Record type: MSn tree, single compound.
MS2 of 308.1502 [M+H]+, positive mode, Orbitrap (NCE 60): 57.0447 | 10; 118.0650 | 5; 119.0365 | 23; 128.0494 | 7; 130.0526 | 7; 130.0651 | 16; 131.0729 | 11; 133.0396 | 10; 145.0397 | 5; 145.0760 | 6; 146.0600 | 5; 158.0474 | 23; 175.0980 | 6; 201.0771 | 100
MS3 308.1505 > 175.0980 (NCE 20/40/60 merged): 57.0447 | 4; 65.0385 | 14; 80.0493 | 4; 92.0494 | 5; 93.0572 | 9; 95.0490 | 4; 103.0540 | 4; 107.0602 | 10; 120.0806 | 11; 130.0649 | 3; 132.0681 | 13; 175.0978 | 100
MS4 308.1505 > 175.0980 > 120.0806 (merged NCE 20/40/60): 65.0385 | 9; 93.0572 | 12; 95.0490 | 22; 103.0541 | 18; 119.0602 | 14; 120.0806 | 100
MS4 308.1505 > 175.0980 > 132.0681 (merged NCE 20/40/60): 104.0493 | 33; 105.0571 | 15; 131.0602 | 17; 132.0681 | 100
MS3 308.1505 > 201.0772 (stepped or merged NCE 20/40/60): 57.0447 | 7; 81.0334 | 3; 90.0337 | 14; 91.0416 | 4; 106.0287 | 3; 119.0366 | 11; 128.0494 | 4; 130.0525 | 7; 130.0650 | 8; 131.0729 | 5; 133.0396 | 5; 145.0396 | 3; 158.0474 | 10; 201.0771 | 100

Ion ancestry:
C17H18N5O+ -(C8H7NO)-> C9H11N4+ -(CHN3)-> C8H10N+
C17H18N5O+ -(C8H7NO)-> C9H11N4+ -(CH3N2)-> C8H8N2+
C17H18N5O+ -(C7H9N)-> C10H9N4O+
Question: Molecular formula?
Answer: C17H17N5O
Question: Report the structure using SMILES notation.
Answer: Cc1cn(-c2ccc(NC(=O)Nc3ccccc3C)cc2)nn1
Question: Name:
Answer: DDX3-IN-1
